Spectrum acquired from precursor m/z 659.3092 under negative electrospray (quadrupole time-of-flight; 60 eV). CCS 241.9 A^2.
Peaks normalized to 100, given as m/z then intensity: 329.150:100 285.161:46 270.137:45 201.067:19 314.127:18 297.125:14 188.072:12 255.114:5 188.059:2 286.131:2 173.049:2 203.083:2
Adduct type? [2M-H]-
Calculate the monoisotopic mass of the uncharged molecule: 330.1580
Neutral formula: C18H22N2O4
Formula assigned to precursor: C36H43N4O8-
What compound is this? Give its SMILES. COc1cc2nccc(N3CCCC(CC(=O)O)C3)c2cc1OC
